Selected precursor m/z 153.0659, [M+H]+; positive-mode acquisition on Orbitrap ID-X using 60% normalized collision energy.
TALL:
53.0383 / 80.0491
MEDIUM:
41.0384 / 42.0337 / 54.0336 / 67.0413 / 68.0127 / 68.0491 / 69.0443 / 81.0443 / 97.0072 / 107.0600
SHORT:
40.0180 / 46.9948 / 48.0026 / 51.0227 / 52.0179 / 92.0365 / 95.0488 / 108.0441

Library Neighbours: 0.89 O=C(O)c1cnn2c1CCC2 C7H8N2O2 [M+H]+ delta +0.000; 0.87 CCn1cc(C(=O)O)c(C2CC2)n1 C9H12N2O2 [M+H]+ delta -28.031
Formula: C7H8N2O2
Fragments: 81.0443 C4H5N2+, 69.0443 C3H5N2+, 41.0384 C3H5+
Smiles: O=C(O)c1cn[nH]c1C1CC1
